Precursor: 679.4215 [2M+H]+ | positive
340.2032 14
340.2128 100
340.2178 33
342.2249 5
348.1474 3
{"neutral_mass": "339.2059", "formula": "C19H25N5O", "precursor_ion": "C38H51N10O2+", "instrument": "Bruker timsTOF Pro 2", "collision_energy": "20 eV", "ccs": "252.7"}
